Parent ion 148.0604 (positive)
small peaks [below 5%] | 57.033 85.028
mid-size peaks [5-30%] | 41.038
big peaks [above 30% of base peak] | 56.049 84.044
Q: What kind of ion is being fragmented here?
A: [M+H]+
Q: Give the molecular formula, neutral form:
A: C5H9NO4
Q: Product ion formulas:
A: 84.044 C4H6NO+; 56.049 C3H6N+; 41.038 C3H5+
Q: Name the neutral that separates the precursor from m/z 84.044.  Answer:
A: CH4O3
Q: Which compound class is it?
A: Carboxylic acids and derivatives / Amino acids, peptides, and analogues
Q: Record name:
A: L-glutamic acid
Q: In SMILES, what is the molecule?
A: OC(=O)C(N)CCC(=O)O
Q: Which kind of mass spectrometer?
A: Orbitrap ID-X
Q: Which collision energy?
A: NCE 60
